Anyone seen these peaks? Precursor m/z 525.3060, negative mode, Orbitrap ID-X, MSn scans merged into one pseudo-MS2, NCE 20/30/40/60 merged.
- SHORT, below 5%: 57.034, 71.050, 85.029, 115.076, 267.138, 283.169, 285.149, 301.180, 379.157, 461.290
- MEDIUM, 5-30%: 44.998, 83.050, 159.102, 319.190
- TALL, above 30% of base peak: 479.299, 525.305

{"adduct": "[M+HCOO]-", "neutral_mass": "480.3087", "formula": "C27H44O7", "np_class": "Terpenoids; Steroids; Ecdysteroids", "smiles": "C1C(O)C(O)CC2C(=O)C=C3C(CCC4(C)C(C(C)(O)C(O)CCC(C)(C)O)CCC34O)C12C", "name": "20-HYDROXYECDYSONE", "reported_from": "Rhaponticum carthamoides, Ajuga reptans, Rhaponticum integrifolium, Spinacia oleracea and others"}
